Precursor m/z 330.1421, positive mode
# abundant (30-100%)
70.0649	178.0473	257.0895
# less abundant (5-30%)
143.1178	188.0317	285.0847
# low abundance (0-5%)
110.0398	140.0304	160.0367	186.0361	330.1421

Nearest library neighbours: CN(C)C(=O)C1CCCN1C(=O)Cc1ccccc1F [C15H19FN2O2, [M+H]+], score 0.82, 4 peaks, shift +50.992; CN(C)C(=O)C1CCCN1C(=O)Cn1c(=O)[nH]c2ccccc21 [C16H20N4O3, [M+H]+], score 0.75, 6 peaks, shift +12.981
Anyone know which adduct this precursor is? [M+H]+
Formulas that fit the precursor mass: C9H20FN5O7 (+0.4 ppm), C15H18F3N3O2 (-0.9 ppm), C10H21F2N5O3S (+4.6 ppm); 25 CHNOPSFCl formulas within 5 ppm
Neutral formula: C15H18F3N3O2
What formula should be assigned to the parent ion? C15H19F3N3O2+
Substructure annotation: amide, pyridine, pyrrolidine, trifluoromethyl
Inferred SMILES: CN(C)C(=O)C1CCCN1C(=O)Cc1cccc(C(F)(F)F)n1
Instrument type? Orbitrap ID-X
Which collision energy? merged NCE 15/20/30/60
